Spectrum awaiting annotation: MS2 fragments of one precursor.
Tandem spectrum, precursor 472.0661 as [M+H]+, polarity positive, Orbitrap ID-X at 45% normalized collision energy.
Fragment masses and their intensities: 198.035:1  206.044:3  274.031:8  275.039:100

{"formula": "C21H17F4NO3S2", "groups": "carboxylic acid; thioether; benzene ring; thiazole; trifluoromethyl; aryl fluoride", "smiles": "Cc1cc(SCc2sc(-c3ccc(C(F)(F)F)c(F)c3)nc2C)ccc1OCC(=O)O"}
